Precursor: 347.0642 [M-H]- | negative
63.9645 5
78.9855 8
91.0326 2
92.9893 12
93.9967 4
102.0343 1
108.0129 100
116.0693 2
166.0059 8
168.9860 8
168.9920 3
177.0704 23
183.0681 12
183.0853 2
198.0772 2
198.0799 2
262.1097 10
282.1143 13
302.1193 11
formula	C14H18ClFN2O3S
fragments	177.0704 C6H13N2O2S-, 168.9860 C8H3ClFO-, 108.0129 C2H6NO2S-
smiles	CNS(=O)(=O)CC1CCCN1C(=O)Cc1c(F)cccc1Cl
instrument	Bruker timsTOF Pro 2
collision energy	40 eV
ccs	179.9
